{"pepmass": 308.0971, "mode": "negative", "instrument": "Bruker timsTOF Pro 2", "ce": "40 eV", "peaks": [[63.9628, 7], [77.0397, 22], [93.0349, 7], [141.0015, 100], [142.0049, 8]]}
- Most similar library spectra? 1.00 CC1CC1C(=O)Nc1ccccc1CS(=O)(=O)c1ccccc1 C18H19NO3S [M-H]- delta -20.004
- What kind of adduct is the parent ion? [M-H]-
- Neutral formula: C15H19NO4S
- Label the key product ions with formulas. 141.0015 C6H5O2S-; 93.0349 C6H5O-; 77.0397 C6H5-
- Groups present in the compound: carboxylic acid; sulfonamide; benzene ring; pyrrolidine
- Identify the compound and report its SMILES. O=C(O)C1CC2CCCCC2N1S(=O)(=O)c1ccccc1
